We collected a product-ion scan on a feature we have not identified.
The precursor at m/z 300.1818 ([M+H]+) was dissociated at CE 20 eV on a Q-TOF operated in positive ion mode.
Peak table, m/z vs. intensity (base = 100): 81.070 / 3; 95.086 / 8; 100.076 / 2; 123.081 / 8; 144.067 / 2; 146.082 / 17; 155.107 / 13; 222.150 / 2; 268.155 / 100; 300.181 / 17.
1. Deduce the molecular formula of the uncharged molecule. C15H25NO5
2. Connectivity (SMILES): COC1CCCC(CC(=O)N2CC(C)OC(C(=O)O)C2)C1
